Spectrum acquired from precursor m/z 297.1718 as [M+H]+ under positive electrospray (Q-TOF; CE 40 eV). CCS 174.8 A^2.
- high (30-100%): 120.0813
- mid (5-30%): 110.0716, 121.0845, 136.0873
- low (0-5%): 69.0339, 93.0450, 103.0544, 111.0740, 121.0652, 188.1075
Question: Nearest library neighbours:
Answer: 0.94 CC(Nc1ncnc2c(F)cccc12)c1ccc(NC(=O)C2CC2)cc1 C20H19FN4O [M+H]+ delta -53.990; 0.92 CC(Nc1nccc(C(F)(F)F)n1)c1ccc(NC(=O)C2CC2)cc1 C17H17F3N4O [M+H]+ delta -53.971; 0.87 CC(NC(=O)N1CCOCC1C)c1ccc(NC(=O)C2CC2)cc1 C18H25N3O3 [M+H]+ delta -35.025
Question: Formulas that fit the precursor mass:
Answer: C14H21FN4O2 (-1.1 ppm), C9H22ClFN8 (+1.8 ppm), C17H20N4O (+2.7 ppm), C17H28S2 (+4.3 ppm); 20 CHNOPSFCl formulas within 10 ppm
Question: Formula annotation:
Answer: C17H20N4O
Question: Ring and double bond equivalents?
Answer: 10
Question: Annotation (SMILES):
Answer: Cc1ccnc(NC(C)c2ccc(NC(=O)C3CC3)cc2)n1
